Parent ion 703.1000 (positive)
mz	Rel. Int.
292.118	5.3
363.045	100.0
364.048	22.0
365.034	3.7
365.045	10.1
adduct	[2M+Na]+
formula	C14H16N2O4S2
instrument	Bruker timsTOF Pro 2
collision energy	40 eV
ccs	262.2
